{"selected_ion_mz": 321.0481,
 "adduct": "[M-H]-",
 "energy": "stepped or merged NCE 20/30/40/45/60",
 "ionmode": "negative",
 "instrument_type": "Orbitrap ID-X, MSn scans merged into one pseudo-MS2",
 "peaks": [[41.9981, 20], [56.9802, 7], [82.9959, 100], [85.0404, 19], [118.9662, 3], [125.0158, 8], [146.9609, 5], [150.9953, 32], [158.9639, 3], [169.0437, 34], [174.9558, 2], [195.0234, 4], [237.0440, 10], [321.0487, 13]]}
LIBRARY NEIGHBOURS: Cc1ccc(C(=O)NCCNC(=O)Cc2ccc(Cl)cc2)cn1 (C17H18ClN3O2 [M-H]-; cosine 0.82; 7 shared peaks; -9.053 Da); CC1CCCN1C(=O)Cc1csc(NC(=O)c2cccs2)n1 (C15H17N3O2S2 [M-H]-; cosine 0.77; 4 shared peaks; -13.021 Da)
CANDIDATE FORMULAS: C12H10N4O7 (+1.3 ppm), C9H14ClF3N2O5 (+3.2 ppm), C15H15ClN2O2S (+3.4 ppm); 49 CHNOPSFCl formulas within 5 ppm
FORMULA: C15H15ClN2O2S
FRAGMENTS: 237.0440 C11H10ClN2O2-, 82.9959 C4H3S-, 41.9981 CNO-
SMILES: N(CCNC(=O)Cc1ccc(Cl)cc1)C(=O)c1cccs1
